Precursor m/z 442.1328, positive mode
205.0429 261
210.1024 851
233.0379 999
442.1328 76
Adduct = [M+H]+
Formula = C24H19N5O2S
Fragments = 233.0379 C11H9N2O2S+, 210.1024 C13H12N3+, 205.0429 C10H9N2OS+
Smiles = c1cc(=O)n(C(C)C(=O)Nc2ccccc2-c2cn3ccccc3n2)nc1-c1cccs1
Instrument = Orbitrap ID-X
Collision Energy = NCE 20
